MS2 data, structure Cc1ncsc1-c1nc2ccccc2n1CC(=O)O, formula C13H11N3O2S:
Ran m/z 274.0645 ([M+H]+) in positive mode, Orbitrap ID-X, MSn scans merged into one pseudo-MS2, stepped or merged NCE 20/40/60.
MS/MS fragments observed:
strong (>30%): 274.0643 [C13H12N3O2S+]
medium (5-30%): 155.0603 169.0762 187.0325 188.0404 201.0482
weak (<5%): 156.0682 202.0561
